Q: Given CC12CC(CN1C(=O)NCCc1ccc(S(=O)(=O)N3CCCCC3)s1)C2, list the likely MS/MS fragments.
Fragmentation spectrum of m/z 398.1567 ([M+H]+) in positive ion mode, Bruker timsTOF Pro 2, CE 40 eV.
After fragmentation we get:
79.054	198
81.070	999
84.081	229
96.081	56
98.097	435
111.027	40
124.076	54
126.037	63
194.100	181
215.979	302
301.068	396
303.065	60
Ion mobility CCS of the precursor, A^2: 189.5
